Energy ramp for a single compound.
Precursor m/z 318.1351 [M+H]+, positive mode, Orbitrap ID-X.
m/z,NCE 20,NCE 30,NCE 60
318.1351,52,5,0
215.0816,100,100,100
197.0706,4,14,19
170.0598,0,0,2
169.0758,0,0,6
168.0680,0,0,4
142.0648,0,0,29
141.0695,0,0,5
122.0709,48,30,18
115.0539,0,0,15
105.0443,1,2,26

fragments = 197.0706 C12H9N2O+; 122.0709 C6H8N3+; 105.0443 C6H5N2+
formula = C18H15N5O
smiles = O=C(NN=Cc1cccnc1)c1[nH]nc2c1CCc1ccccc1-2
